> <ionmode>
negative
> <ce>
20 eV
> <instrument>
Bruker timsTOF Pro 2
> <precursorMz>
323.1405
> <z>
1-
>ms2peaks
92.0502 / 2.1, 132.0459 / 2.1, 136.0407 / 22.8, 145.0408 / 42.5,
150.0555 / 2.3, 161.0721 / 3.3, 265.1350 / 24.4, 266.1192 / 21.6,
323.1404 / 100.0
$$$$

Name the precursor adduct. [M-H]-. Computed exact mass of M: 324.1474. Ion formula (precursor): C19H19N2O3-. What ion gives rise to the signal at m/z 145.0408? C8H5N2O-. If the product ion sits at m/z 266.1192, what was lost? C2H3NO. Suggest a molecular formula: C19H20N2O3. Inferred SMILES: NC(=O)COc1ccccc1C(=O)NC1CC(c2ccccc2)C1. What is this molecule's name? 2-(carbamoylmethoxy)-N-[(1r,3r)-3-phenylcyclobutyl]benzamide.
